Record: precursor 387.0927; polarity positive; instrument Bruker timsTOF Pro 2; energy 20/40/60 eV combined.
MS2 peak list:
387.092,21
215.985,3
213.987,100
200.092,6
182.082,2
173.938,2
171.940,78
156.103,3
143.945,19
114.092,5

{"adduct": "[M+H]+", "neutral_mass": "386.0841", "precursor_ion": "C16H24BrN2O4+", "fragments": "213.987 C8H9BrNO+, 171.940 C5H3BrNO+, 143.945 C4H3BrN+", "formula": "C16H23BrN2O4", "rdbe": "6", "smiles": "CC(C)n1cc(Br)cc1C(=O)N(CCC(=O)O)CC1CCCO1", "name": "3-{1-[4-bromo-1-(propan-2-yl)-1H-pyrrol-2-yl]-N-[(oxolan-2-yl)methyl]formamido}propanoic acid"}
